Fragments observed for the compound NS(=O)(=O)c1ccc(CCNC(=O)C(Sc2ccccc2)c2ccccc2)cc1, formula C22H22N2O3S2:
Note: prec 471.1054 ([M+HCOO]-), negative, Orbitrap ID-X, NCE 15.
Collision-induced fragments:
strong (>30%): 225.032 425.097
medium (5-30%): 182.027 242.063
weak (<5%): 199.057
